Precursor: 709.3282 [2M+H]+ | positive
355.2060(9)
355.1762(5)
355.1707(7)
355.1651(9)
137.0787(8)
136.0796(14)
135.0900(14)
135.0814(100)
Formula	C17H26N2O4S
Fragments	136.0796 C5H14NOS+; 135.0900 C8H11N2+; 135.0814 C9H11O+
Groups	amide; sulfone; methoxy; tertiary amine; benzene ring
Smiles	COc1ccc(CN(C)C(=O)CC2CS(=O)(=O)CCN2C)cc1C
Instrument	Bruker timsTOF Pro 2
Collision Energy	40 eV
Ccs	258.2
